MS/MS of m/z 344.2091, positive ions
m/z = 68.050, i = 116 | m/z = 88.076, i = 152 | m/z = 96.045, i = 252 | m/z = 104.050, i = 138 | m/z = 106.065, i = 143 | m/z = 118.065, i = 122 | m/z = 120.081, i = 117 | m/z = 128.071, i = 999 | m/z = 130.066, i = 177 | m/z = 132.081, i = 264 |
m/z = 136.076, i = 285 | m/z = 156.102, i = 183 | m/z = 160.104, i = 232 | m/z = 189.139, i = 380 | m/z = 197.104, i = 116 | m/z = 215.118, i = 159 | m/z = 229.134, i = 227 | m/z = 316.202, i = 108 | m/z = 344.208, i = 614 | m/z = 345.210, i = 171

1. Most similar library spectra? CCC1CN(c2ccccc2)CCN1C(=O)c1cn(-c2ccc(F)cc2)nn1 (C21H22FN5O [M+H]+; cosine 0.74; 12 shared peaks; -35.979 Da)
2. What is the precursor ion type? [M+H]+
3. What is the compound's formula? C18H25N5O2
4. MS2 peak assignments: 215.118 C13H15N2O+, 189.139 C12H17N2+, 132.081 C9H10N+, 130.066 C9H8N+, 96.045 C5H6NO+
5. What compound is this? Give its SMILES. CCC1CN(c2ccccc2)CCN1C(=O)c1cn(CCOC)nn1
6. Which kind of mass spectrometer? Bruker timsTOF Pro 2
7. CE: stepped 20/40/60 eV
8. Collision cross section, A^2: 186.1
